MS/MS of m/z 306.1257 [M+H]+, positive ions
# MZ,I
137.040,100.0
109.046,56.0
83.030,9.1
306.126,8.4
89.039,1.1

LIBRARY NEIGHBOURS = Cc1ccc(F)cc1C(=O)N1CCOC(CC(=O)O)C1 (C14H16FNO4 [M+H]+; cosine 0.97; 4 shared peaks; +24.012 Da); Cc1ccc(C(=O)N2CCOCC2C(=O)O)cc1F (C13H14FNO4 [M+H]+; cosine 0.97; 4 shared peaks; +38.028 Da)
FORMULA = C15H16FN3O3
DIAGNOSTIC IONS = 109.046 = fluorobenzyl
SMILES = Cc1c(F)cccc1C(=O)N1CCC(c2n[nH]c(=O)o2)CC1
INSTRUMENT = Bruker timsTOF Pro 2
COLLISION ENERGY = 20/40/60 eV combined
CCS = 172.7
